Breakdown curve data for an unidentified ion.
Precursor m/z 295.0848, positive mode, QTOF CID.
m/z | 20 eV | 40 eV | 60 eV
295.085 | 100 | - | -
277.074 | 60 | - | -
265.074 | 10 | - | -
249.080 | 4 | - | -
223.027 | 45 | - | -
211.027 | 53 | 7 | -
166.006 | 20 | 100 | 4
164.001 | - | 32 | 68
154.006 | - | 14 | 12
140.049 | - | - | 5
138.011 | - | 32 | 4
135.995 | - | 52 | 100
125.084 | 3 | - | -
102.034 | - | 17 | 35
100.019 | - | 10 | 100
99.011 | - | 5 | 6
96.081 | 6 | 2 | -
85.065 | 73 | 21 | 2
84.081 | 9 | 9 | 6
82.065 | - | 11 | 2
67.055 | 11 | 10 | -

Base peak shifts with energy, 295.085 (C14H16ClN2O3+) first, then 100.019 (C7H2N+) at the top of the ramp.
Adduct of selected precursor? [M+H]+. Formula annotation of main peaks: 277.074 C14H14ClN2O2+; 265.074 C13H14ClN2O2+; 223.027 C10H8ClN2O2+; 211.027 C9H8ClN2O2+; 166.006 C8H5ClNO+; 154.006 C7H5ClNO+; 138.011 C7H5ClN+; 135.995 C7H3ClN+. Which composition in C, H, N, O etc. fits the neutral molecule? C14H15ClN2O3. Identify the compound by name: 2-(3-chloro-4-cyanophenoxy)-N-[(oxolan-2-yl)methyl]acetamide. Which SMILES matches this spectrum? N#Cc1ccc(OCC(=O)NCC2CCCO2)cc1Cl.
